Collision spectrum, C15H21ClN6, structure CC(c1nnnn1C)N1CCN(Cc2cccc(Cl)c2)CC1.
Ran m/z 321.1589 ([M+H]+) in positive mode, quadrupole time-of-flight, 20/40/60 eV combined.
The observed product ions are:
84.0812 7
97.0764 3
112.0998 4
125.0158 31
180.0579 8
237.1166 100
CCS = 171.6
